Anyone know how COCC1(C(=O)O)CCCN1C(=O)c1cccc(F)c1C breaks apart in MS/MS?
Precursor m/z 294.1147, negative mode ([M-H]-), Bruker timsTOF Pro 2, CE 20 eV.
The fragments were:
high [> 30 %]: m/z 190.1040 [C12H13FN-] / 202.0681 [C12H9FNO-] / 218.0988 [C13H13FNO-]
mid [5–30 %]: m/z 190.0673 [C11H9FNO-] / 200.0878 [C13H11FN-] / 294.1152 [C15H17FNO4-]
low [≤ 5 %]: m/z 189.0714 / 198.0916 [C13H12NO-]
CCS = 163.7
